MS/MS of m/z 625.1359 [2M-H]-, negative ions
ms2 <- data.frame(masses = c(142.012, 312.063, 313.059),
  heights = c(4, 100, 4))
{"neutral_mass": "313.0717", "formula": "C14H16ClNO5", "fragments": "312.063 C14H15ClNO5-", "instrument": "Bruker timsTOF Pro 2", "collision_energy": "20 eV", "ccs": "231.6"}
